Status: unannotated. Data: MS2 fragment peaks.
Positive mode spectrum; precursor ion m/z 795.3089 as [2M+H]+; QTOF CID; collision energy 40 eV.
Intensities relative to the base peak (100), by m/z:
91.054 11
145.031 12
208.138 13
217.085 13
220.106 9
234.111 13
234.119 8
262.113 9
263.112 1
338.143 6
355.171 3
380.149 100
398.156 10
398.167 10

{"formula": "C22H23NO6", "smiles": "COc1cc2c(cc1OC)C(CC(=O)O)N(C(=O)C1Cc3ccccc3O1)CC2", "name": "2-[2-(2,3-dihydro-1-benzofuran-2-carbonyl)-6,7-dimethoxy-1,2,3,4-tetrahydroisoquinolin-1-yl]acetic acid"}
